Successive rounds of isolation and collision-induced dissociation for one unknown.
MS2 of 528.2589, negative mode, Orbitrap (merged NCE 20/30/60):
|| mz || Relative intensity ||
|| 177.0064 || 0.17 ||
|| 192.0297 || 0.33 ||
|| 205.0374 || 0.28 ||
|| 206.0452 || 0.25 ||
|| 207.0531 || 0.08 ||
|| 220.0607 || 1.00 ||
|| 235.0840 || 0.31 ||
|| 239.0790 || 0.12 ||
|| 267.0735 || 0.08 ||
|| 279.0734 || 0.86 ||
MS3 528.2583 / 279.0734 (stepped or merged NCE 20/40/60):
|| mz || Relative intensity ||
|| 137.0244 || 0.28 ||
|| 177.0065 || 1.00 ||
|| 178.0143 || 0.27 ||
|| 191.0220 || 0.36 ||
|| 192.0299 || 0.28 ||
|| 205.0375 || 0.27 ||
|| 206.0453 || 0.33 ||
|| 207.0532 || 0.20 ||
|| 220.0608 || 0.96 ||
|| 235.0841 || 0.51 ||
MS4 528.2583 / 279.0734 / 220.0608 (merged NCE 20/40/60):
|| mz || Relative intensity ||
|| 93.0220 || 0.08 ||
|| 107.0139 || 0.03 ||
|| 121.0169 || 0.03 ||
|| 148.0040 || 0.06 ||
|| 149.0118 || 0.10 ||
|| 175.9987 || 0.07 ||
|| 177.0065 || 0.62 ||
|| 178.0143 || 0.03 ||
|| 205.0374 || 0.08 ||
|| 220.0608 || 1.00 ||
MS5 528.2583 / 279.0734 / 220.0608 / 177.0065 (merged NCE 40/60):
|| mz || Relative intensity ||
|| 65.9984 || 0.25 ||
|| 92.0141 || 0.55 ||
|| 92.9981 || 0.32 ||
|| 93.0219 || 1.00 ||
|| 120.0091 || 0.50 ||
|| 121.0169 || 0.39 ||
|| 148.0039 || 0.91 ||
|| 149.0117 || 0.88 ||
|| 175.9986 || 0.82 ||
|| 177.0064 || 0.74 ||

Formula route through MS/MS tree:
C29H38NO8-, minus C16H25O2 gives C13H13NO6-, minus C2H3O2 gives C11H10NO4-, minus C3H7 gives C8H3NO4-
{"adduct": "[M-H]-", "formula": "C29H39NO8", "smiles": "COc1cc2c(c(O)c1OCC=C(C)CCC=C(C)CCC=C(C)C)CN(C(CCC(=O)O)C(=O)O)C2=O"}
